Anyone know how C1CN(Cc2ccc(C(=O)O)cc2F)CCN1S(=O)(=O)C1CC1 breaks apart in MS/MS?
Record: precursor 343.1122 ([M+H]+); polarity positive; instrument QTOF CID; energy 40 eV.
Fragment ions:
strong (>30%): 153.035 [C8H6FO2+] 196.078 [C10H11FNO2+] 125.040 [C7H6FO+]
weak (<5%): 83.062 [C4H7N2+] 182.062 [C9H9FNO2+] 237.104 [C12H14FN2O2+]
CCS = 178.9
